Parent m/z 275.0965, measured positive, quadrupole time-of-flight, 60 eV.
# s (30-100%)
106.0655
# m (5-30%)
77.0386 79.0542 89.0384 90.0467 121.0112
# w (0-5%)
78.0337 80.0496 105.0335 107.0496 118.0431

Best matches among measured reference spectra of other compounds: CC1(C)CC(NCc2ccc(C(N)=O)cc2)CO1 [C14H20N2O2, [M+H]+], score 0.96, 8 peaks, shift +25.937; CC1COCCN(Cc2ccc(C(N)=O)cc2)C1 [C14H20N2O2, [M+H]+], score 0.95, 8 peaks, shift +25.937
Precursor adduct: [M+H]+
Neutral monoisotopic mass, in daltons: 274.0888
Which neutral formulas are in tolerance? C13H14N4OS (+1.4 ppm), C10H15FN4O2S (-2.7 ppm), C10H21ClFO3P (-3.2 ppm), C12H18O5S (+6.3 ppm); 32 CHNOPSFCl formulas within 10 ppm
Q: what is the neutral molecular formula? C13H14N4OS
Major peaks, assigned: 121.0112 C7H5S+; 106.0655 C7H8N+; 90.0467 C7H6+; 89.0384 C7H5+; 79.0542 C6H7+; 77.0386 C6H5+
SMILES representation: NC(=O)c1ccc(CSc2nnc(C3CC3)[nH]2)cc1
